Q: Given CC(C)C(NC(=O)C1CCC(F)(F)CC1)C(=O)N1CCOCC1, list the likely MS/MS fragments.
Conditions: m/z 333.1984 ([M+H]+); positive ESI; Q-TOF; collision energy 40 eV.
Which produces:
mass/charge	70.0661	72.0816	79.0554	88.0762	99.0609	119.0668	147.0616	198.1289	218.1352
rel_int	4	50	3	100	49	37	13	19	7
ann	C4H8N+	C4H10N+	-	C4H10NO+	C6H8F+	C6H9F2+	C7H9F2O+	C11H17FNO+	C11H18F2NO+
CCS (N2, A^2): 179.2
